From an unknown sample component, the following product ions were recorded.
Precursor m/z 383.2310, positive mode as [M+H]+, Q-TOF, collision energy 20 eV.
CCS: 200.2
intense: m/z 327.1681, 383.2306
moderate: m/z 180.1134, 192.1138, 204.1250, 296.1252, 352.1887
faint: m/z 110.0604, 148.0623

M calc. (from [M+H]+): 383.2310 - 1.0073 = 382.2237 Da
10 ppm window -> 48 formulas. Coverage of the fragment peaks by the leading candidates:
C19H26N8O +2.0 ppm, 100%
C11H27F5N8O +2.4 ppm, 70%
C15H31FN4O6 +2.5 ppm, 70%
C19H34N4S2 +3.2 ppm, 70%
C11H30N10O3S +3.7 ppm, 73%
Preferred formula C19H26N8O -- +2.0 ppm, RDBE 11, strongest fragment support.
Candidate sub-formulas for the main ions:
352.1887 C18H22N7O+, loss of methylamine (CH5N)
327.1681 C15H19N8O+, loss of butene (C4H8)
296.1252 C14H14N7O+, loss of C5H13N
204.1250 C10H14N5+, loss of C9H13N3O
192.1138 C10H14N3O+, loss of C9H13N5
180.1134 C9H14N3O+, loss of C10H13N5
148.0623 C6H6N5+, loss of C13H21N3O
110.0604 C6H8NO+, loss of C13H19N7
Cleaved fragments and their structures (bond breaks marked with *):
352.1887 *C(=O)CC(CNc1ncnc2c1cnn2C(C)(C)C)C(*)c1cnn(C)c1
327.1681 *n1ncc2c(NCC3CC(=O)N(C)C3c3cnn(C)c3)ncnc21
204.1250 *CNc1ncnc2c1cnn2C(C)(C)C
192.1138 *CC1CC(=O)N(C)C1c1cnn(C)c1
This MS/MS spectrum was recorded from CN1C(=O)CC(CNc2ncnc3c2cnn3C(C)(C)C)C1c1cnn(C)c1, which has the formula C19H26N8O.
